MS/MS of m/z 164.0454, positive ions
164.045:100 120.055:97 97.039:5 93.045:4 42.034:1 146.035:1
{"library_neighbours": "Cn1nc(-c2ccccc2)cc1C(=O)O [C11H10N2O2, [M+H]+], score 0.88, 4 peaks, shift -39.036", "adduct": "[M+H]+", "candidate_formulas": "C7H5N3O2 (-0.3 ppm)", "formula": "C7H5N3O2", "smiles": "n1cc(C(=O)O)n2ncccc12", "name": "imidazo[1,2-b]pyridazine-3-carboxylic acid", "instrument": "Orbitrap ID-X", "collision_energy": "NCE 20"}
